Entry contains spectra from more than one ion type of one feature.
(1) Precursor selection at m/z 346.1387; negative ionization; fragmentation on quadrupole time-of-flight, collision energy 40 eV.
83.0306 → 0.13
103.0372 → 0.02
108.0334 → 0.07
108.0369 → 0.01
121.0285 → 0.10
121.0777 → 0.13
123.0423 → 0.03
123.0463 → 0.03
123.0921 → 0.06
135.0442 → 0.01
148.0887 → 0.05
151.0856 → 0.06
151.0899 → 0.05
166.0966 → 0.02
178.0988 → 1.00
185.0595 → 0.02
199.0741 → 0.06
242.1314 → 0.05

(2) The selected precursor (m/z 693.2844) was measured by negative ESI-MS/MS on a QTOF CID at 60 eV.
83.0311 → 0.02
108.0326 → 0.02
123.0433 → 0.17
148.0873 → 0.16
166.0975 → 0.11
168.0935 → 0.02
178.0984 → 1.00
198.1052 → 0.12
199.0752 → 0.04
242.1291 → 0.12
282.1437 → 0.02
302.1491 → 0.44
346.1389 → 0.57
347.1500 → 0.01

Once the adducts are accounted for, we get 347.1460 from 346.1387 as [M-H]-, 347.1458 from 693.2844 as [2M-H]-.
Q: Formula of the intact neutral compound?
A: C15H20F3N3O3
Q: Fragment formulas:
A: from the [2M-H]- precursor, 346.1389 C15H19F3N3O3-; 302.1491 C14H19F3N3O-; 178.0984 C9H12N3O-; 166.0975 C8H12N3O-; 148.0873 C8H10N3-
Q: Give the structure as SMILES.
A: CC(C)Cn1cc(C(=O)N2CC(C(=O)O)CC(C(F)(F)F)C2)cn1
